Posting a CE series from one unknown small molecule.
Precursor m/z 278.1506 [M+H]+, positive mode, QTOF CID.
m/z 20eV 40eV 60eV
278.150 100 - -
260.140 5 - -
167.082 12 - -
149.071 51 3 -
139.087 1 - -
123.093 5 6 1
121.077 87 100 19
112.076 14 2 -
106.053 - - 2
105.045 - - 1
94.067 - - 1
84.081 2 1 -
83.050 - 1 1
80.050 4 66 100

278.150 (C14H20N3O3+) dominates at low energy and 80.050 (C5H6N+) at high energy.
Fragmentation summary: 149.071 C8H9N2O+, 121.077 C7H9N2+, 112.076 C6H10NO+, 80.050 C5H6N+. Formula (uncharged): C14H19N3O3. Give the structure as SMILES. Cc1nc(C)c(C(=O)N2CC(C)C(C(=O)O)C2)nc1C.
